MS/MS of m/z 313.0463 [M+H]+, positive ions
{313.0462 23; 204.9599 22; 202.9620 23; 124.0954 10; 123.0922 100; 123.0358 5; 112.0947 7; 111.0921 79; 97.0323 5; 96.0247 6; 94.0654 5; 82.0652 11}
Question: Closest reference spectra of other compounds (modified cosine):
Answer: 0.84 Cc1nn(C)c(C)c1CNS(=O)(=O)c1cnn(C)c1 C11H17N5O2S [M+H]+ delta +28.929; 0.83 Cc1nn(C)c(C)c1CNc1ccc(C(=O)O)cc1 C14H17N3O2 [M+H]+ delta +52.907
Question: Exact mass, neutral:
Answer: 312.0386
Question: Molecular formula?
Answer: C12H14BrFN4
Question: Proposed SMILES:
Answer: Cc1nn(C)c(C)c1CNc1ncc(F)cc1Br
Question: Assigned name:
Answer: 3-bromo-5-fluoro-N-[(1,3,5-trimethyl-1H-pyrazol-4-yl)methyl]pyridin-2-amine
Question: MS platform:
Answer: Bruker timsTOF Pro 2
Question: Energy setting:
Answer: 20/40/60 eV combined
Question: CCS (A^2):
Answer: 160.5
